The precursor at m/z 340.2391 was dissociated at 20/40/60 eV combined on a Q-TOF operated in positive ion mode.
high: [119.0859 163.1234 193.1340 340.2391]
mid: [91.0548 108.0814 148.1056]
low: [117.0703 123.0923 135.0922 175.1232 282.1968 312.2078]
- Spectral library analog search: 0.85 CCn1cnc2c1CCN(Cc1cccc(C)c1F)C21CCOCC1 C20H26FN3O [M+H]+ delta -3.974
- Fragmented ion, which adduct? [M+H]+
- Enter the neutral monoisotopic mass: 339.2311
- Chemical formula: C21H29N3O
- Can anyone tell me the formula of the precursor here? C21H30N3O+
- Formula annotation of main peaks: 312.2078 C19H26N3O+, 193.1340 C11H17N2O+, 163.1234 C10H15N2+, 135.0922 C8H11N2+, 119.0859 C9H11+, 108.0814 C7H10N+, 91.0548 C7H7+
- Which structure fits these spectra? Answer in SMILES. C1CC2(CCO1)c1ncn(CC)c1CCN2Cc1cc(C)ccc1C
